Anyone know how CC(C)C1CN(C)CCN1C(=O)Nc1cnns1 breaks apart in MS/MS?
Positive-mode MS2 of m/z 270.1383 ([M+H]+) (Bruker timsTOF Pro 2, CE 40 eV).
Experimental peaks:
# Large
127.992 [C3H2N3OS+] 113.071 [C5H9N2O+]
# Medium
169.134 [C9H17N2O+] 143.155 [C8H19N2+] 127.087 [C6H11N2O+] 100.113 [C6H14N+] 87.092 [C4H11N2+] 71.990
